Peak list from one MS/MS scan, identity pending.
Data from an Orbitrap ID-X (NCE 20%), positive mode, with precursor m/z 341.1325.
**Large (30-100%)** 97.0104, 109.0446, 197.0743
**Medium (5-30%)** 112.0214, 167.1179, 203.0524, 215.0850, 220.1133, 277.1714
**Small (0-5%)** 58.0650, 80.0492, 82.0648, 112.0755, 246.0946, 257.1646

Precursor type [M+H]+; M(neutral) = 341.1325 - 1.0073 = 340.1252 Da.
My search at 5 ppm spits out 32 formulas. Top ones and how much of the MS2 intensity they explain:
C11H22ClFN6OS +1.1 ppm, 92%
C16H21FN2O3S -1.4 ppm, 100%
C10H22FN6O2PS +1.7 ppm, 92%
C9H18F2N8O2S +3.2 ppm, 92%
Final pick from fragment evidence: C16H21FN2O3S, at -1.4 ppm, RDBE 7.
Main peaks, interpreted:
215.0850 C9H15N2O2S+, loss of C7H7FO
197.0743 C9H13N2OS+, loss of C7H9FO2
167.1179 C9H15N2O+, loss of C7H7FO2S
112.0214 C5H6NS+, loss of C11H16FNO3
109.0446 C7H6F+, loss of C9H16N2O3S; fluorobenzyl
58.0650 C3H8N+, loss of C13H14FNO3S
Annotation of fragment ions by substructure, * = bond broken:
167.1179 *N1CCC(C(=O)NC2CC2)CC1
109.0446 *Cc1ccc(F)cc1
58.0650 *NC1CC1
Conclusion: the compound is O=C(NC1CC1)C1CCN(S(=O)(=O)Cc2ccc(F)cc2)CC1, formula C16H21FN2O3S.
